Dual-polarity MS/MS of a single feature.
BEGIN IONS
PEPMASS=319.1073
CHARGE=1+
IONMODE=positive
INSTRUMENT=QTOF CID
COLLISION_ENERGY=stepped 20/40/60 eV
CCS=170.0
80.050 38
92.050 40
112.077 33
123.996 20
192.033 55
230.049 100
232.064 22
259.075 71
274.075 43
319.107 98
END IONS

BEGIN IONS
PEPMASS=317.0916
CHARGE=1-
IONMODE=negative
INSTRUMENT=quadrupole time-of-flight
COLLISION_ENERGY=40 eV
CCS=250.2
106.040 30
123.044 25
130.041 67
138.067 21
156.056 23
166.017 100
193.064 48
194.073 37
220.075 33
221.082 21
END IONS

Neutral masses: 318.1000 from 319.1073 as [M+H]+; 318.0989 from 317.0916 as [M-H]-.
FORMULA	C14H15ClN6O
FRAGMENTS	from the [M-H]- precursor, 194.073 C12H8N3-, 166.017 C7H5ClN3-, 156.056 C9H6N3-, 130.041 C7H4N3-, 106.040 C5H4N3-
SMILES	COC1CN(c2ncc(Cl)c(C)c2C#N)CC1c1c[nH]nn1
NAME	5-chloro-2-[(3S,4S)-3-methoxy-4-(1H-1,2,3-triazol-4-yl)pyrrolidin-1-yl]-4-methylpyridine-3-carbonitrile
